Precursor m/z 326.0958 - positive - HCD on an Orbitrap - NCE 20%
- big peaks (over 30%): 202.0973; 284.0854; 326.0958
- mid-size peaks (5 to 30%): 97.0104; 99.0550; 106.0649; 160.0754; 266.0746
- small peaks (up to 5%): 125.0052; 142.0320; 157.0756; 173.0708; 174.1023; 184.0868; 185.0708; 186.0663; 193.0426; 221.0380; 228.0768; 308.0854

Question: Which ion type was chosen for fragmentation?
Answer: [M+H]+
Question: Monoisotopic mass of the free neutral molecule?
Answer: 325.0885
Question: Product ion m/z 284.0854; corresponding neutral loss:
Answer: C2H2O
Question: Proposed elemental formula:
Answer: C17H15N3O2S
Question: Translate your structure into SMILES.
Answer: O=C1CC(c2noc(Cc3cccs3)n2)CN1c1ccccc1
